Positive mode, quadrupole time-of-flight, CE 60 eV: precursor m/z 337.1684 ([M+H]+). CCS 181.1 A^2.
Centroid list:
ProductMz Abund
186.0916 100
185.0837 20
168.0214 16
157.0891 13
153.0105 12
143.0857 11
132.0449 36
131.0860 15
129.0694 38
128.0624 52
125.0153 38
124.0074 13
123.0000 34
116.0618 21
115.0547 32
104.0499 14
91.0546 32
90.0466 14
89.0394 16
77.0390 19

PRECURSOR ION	C18H26ClN2O2+
FRAGMENTS	186.0916 C12H12NO+, 132.0449 C8H6NO+, 125.0153 C7H6Cl+
DIAGNOSTIC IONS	125.0153 = chlorobenzyl, 91.0546 = benzyl/tropylium, 77.0390 = phenyl
FORMULA	C18H25ClN2O2
GROUPS	amide; benzene ring; aryl chloride
SMILES	C=C(C)CN(C)C(=O)c1cc(CNC(=O)C(C)(C)C)ccc1Cl
